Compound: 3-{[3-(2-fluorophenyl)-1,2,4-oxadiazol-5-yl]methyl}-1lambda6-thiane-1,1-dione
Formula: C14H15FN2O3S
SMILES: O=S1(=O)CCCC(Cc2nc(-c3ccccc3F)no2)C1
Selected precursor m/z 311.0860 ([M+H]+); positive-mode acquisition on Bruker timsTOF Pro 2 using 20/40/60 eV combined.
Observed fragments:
- S (>30%): 81.0701 [C6H9+] 147.0478 [C6H11O2S+] 175.0433 311.0863 [C14H16FN2O3S+]
- M (5-30%): 79.0545 [C6H7+] 137.0513 [C7H6FN2+]
- W (<5%): 77.0389 [C6H5+] 83.0857 [C6H11+]
